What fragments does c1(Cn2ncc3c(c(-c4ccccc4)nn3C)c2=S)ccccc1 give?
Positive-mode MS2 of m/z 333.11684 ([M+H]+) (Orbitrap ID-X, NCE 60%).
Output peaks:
Dominant [> 30 %]: 91.05380 [C7H7+] / 44.97913 | Intermediate [5–30 %]: 123.02584 / 241.05402 [C12H9N4S+] | Minor [≤ 5 %]: 65.03823
